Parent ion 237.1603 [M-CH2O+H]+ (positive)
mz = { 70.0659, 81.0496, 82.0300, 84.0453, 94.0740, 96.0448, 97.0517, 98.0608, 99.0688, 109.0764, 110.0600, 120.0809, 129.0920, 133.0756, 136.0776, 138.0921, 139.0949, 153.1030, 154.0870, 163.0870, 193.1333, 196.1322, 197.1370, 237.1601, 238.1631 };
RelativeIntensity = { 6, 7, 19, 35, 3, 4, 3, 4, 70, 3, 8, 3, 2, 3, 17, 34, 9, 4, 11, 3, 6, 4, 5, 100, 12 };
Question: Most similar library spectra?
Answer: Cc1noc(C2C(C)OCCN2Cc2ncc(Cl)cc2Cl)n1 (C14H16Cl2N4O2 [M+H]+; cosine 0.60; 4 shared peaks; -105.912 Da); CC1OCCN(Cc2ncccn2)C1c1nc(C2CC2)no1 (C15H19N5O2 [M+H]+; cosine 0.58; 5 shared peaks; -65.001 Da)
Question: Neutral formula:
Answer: C14H22N2O3
Question: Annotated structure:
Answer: CNC(=O)CC1(O)CCCN(C(=O)C2CC=CC2)C1
Question: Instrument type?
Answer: Bruker timsTOF Pro 2
Question: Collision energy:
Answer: 20/40/60 eV combined
